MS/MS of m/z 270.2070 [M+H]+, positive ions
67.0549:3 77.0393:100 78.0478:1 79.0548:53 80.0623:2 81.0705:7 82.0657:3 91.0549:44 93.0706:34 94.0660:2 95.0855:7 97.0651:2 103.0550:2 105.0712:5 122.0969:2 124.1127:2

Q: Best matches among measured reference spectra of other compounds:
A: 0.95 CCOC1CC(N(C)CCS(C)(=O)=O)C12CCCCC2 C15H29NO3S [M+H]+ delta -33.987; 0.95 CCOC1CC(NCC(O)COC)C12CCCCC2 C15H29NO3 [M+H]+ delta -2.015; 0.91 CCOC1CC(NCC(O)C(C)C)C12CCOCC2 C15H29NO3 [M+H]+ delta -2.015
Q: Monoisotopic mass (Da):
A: 269.1991
Q: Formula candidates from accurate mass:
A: C15H27NO3 (+2.3 ppm), C13H24FN5 (-6.9 ppm), C8H24FN7O2 (+8.1 ppm)
Q: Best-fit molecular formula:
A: C15H27NO3
Q: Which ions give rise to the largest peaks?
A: 91.0549 C7H7+, 79.0548 C6H7+, 77.0393 C6H5+
Q: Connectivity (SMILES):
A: CCOC1CC(N(C)CCC(=O)O)C12CCCCC2
Q: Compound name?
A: 3-({3-ethoxyspiro[3.5]nonan-1-yl}(methyl)amino)propanoic acid
Q: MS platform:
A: Bruker timsTOF Pro 2
Q: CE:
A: 60 eV
Q: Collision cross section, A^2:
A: 164.0
